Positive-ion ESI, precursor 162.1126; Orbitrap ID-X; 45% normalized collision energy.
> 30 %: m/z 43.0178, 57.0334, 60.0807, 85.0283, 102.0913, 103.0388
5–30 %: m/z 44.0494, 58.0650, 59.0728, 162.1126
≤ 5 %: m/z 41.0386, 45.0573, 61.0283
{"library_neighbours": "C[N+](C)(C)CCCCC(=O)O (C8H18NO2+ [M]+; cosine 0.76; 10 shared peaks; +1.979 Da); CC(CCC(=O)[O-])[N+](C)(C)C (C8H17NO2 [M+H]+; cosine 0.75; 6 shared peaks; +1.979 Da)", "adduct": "[M]+", "formula": "C7H16NO3+", "fragments": "103.0388 C4H7O3+; 102.0913 C5H12NO+; 85.0283 C4H5O2+; 60.0807 C3H10N+; 43.0178 C2H3O+", "neutral_losses": "C3H9N (trimethylamine) to 103.0388, C2H4O2 (acetic acid) to 102.0913", "diagnostic_ions": "85.0283 = acylcarnitine marker, 60.0807 = protonated trimethylamine, 58.0650 = dimethyliminium", "class": "Organic nitrogen compounds > Organonitrogen compounds > Quaternary ammonium salts", "np_class": "Fatty acids > Fatty esters", "smiles": "C[N+](C)(C)CC(O)CC(=O)O", "name": "L-carnitine", "reported_from": "Homo sapiens, Caenorhabditis elegans"}
